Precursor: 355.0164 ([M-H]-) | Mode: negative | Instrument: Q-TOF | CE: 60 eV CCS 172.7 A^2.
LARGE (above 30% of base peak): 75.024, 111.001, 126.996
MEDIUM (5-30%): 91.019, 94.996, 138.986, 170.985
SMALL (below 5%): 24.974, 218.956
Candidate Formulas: C14H13ClN2O5S (+0.9 ppm), C10H14FN2O7PS (-1.9 ppm), C17H18Cl2S2 (+2.7 ppm), C10H11F2N2O8P (+4.4 ppm), C10H19Cl2FO6S (-7.5 ppm); 166 CHNOPSFCl formulas within 10 ppm
Formula: C14H13ClN2O5S
Fragments: 126.996 C6H4ClO-, 111.001 C6H4Cl-, 75.024 C6H3-
Smiles: Cc1noc(C2CC2)c1NS(=O)(=O)c1ccc(C(=O)O)c(Cl)c1
